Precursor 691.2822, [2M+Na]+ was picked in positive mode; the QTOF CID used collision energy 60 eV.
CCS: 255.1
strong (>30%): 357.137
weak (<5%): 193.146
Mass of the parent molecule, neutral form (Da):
334.1463
Formula, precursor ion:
C32H44N8NaO4S2+
Main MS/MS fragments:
193.146 C10H17N4+
Which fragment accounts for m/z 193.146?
C10H17N4+
Neutral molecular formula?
C16H22N4O2S
Rings/DBs:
8
Key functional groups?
sulfone; tertiary amine; benzene ring; pyrrolidine
Annotation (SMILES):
O=S(=O)(CCCN1CCCC1Cn1cncn1)c1ccccc1
